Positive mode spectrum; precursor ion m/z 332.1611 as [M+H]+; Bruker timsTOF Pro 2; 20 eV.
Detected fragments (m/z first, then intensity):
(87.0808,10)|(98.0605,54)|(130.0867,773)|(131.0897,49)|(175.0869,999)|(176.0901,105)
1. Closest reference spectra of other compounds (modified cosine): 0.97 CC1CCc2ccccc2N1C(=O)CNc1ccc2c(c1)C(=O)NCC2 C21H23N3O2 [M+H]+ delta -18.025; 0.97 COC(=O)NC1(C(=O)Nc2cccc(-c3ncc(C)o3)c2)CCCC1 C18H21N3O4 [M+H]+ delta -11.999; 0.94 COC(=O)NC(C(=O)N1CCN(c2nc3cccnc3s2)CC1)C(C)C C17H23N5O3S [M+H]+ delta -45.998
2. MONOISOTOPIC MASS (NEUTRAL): 331.1532
3. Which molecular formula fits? C17H21N3O4
4. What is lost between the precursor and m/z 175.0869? C7H11NO3
5. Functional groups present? amide, methoxy, carbamate, benzene ring
6. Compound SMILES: COC(=O)NC(C(=O)Nc1cccc(-c2ncco2)c1C)C(C)C
